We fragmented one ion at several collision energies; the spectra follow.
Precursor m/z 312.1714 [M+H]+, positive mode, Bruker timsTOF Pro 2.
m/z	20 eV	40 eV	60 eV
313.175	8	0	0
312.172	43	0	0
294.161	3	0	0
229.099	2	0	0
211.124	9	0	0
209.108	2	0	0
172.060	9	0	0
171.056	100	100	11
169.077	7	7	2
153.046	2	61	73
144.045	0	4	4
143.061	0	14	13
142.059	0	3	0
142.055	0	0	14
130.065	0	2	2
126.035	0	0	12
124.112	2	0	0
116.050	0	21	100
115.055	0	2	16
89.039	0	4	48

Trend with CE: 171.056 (C10H7N2O+) dominant early, 116.050 (C8H6N+) dominant late.
{"fragments": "171.056 C10H7N2O+, 153.046 C10H5N2+, 143.061 C9H7N2+, 126.035 C9H4N+, 116.050 C8H6N+, 89.039 C7H5+", "formula": "C18H21N3O2", "name": "2-cyclopropyl-6-methyl-4-[2-(1H-pyrazol-4-yl)benzoyl]morpholine", "smiles": "CC1CN(C(=O)c2ccccc2-c2cn[nH]c2)CC(C2CC2)O1"}
